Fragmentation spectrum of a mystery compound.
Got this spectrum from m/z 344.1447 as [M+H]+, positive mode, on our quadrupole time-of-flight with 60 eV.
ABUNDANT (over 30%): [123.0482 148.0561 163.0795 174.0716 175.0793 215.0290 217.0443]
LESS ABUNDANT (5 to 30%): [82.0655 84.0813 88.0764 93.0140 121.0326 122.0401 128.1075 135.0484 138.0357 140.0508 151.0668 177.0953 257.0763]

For [M+H]+ the neutral molecule weighs 344.1447 - 1.0073 = 343.1374.
Candidates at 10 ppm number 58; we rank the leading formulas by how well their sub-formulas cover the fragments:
C15H22FN3O3S +2.4 ppm, 93%
C18H21N3O2S +5.8 ppm, 92%
C13H16F3N7O +1.7 ppm, 83%
C9H23FN7O2PS +5.4 ppm, 80%
In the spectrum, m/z 93.0140 is attributed to C6H2F+ from C15H22FN3O3S, which C18H21N3O2S cannot reproduce.
On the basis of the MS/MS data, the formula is C15H22FN3O3S (+2.4 ppm; 6 rings and double bonds).
With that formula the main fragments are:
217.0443 C8H10FN2O2S+, loss of C7H13NO
215.0290 C8H8FN2O2S+, loss of C7H15NO
174.0716 C11H9FN+, loss of C4H14N2O3S
148.0561 C9H7FN+, loss of C6H16N2O3S
88.0764 C4H10NO+, loss of C11H13FN2O2S
Annotation: c1c(S(=O)(=O)NC)ccc(N2CCC3OCCN(C)C3C2)c1F, C15H22FN3O3S
